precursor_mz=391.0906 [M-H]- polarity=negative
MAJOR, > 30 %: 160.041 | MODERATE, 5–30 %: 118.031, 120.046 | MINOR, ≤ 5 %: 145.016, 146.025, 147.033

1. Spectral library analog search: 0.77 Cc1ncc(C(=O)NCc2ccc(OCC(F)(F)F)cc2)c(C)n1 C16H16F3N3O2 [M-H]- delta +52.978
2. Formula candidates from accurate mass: C19H15F3N2O4 (-1.3 ppm), C13H16F3N6O3P (+1.3 ppm), C12H15ClF6N6 (+7.1 ppm); 186 CHNOPSFCl formulas within 10 ppm
3. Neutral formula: C19H15F3N2O4
4. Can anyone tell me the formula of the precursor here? C19H14F3N2O4-
5. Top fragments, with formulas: 160.041 C9H6NO2-
6. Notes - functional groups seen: amide; imide; benzene ring; trifluoromethyl
7. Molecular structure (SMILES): CN1C(=O)c2ccc(C(=O)NCc3ccc(OCC(F)(F)F)cc3)cc2C1=O
8. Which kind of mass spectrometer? Bruker timsTOF Pro 2
9. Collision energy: 40 eV
10. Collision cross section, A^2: 197.9
